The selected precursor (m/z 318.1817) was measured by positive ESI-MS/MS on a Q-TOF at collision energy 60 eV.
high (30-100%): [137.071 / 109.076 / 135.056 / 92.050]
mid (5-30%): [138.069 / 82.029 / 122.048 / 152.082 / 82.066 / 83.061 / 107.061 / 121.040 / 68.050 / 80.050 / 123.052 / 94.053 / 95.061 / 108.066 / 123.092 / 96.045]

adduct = [M+H]+
formula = C17H23N3O3
smiles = CCc1c(C(=O)NCC(C)Oc2ccc(OC)cc2)cnn1C
name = 5-ethyl-N-[2-(4-methoxyphenoxy)propyl]-1-methyl-1H-pyrazole-4-carboxamide
